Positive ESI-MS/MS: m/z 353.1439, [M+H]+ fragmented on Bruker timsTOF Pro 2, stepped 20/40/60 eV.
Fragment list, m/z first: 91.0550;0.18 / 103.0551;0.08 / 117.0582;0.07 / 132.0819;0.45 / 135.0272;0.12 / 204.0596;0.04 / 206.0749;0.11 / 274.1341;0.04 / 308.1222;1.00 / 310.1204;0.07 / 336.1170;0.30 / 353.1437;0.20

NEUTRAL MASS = 352.1358
PRECURSOR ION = C19H21N4OS+
FRAGMENTS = 336.1170 C19H18N3OS+, 308.1222 C18H18N3S+, 206.0749 C10H12N3S+, 204.0596 C10H10N3S+, 135.0272 C8H7S+, 132.0819 C9H10N+, 103.0551 C8H7+, 91.0550 C7H7+
NEUTRAL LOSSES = H3N (ammonia) to 336.1170; CH3NO (formamide (or NH3 + CO)) to 308.1222
DIAGNOSTIC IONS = 91.0550 = benzyl/tropylium
FORMULA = C19H20N4OS
RDBE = 12
GROUPS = amide, thioether, benzene ring
SMILES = CCc1ccc(-c2nnc(SC(Cc3ccccc3)C(N)=O)[nH]2)cc1
